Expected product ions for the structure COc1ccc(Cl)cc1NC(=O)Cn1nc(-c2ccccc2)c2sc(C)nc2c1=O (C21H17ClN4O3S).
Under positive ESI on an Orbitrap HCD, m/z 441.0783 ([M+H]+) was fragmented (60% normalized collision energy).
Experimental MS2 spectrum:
strong (>30%): 256.054 [C13H10N3OS+] 155.027
medium (5-30%): 229.043 228.036 215.028 213.048 187.021 182.060 172.021 169.007 159.026 137.017 115.054 95.990
weak (<5%): 244.054 [C12H10N3OS+] 228.057 227.028 [C12H7N2OS+] 201.048 184.076 132.044 [C8H6NO+]
